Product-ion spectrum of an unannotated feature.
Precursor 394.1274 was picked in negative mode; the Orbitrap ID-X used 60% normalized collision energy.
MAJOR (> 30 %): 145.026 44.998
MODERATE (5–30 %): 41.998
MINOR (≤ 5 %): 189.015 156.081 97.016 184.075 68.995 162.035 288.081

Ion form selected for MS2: [M+HCOO]-. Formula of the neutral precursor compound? C19H18F3NO2. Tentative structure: O=C(NCC1(O)CCc2ccccc2C1)c1ccccc1C(F)(F)F.
